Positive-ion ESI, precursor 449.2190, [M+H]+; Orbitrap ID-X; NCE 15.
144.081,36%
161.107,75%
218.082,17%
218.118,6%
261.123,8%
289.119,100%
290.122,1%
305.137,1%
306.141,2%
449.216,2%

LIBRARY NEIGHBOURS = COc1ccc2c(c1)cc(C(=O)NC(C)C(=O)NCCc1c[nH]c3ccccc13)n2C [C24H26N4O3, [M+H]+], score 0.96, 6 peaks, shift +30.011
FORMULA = C25H28N4O4
FRAGMENTS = 289.119 C15H17N2O4+, 261.123 C14H17N2O3+, 218.082 C12H12NO3+, 161.107 C10H13N2+, 144.081 C10H10N+
SMILES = c12cc(C(=O)NC(C)C(=O)NCCc3c[nH]c4ccccc34)n(C)c1c(OC)ccc2OC
